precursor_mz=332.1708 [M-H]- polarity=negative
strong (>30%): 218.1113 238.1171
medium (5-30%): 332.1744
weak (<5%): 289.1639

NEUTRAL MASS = 333.1776
FORMULA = C14H22F3N5O
FRAGMENTS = 238.1171 C9H15F3N3O-; 218.1113 C9H14F2N3O-
RDBE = 5
GROUPS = tertiary amine; urea; piperidine; pyrazole; trifluoromethyl
SMILES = Cc1n[nH]cc1CNC(=O)NCC1CCN(CC(F)(F)F)CC1
INSTRUMENT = Bruker timsTOF Pro 2
COLLISION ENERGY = 20 eV
CCS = 172.1
